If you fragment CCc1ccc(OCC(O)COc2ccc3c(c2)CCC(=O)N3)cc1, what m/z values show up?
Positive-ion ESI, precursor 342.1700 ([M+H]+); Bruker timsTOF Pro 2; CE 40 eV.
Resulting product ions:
+++, above 30% of base peak: m/z 204.1028 [C12H14NO2+], 176.0714 [C10H10NO2+], 174.0918 [C11H12NO+], 164.0711 [C9H10NO2+]
++, 5-30%: m/z 190.0871 [C11H12NO2+], 163.0632 [C9H9NO2+], 162.0555 [C9H8NO2+], 148.0764 [C9H10NO+], 147.0681 [C9H9NO+], 146.0610 [C9H8NO+], 122.0607 [C7H8NO+], 105.0708 [C8H9+]
